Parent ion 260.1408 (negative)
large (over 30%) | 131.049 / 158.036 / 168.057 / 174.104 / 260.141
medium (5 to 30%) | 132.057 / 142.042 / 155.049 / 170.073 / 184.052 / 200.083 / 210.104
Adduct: [M-H]-
Candidate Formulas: C7H19N9S (-1.3 ppm), C14H19N3O2 (+1.3 ppm), C7H16FN9O (+7.2 ppm); 8 CHNOPSFCl formulas within 10 ppm
Formula: C14H19N3O2
Precursor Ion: C14H18N3O2-
Name: N-[5-cyano-2-(propylamino)phenyl]-2-methoxypropanamide
Smiles: CCCNc1ccc(C#N)cc1NC(=O)C(C)OC
Instrument: Bruker timsTOF Pro 2
Collision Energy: 20/40/60 eV combined
Ccs: 165.4
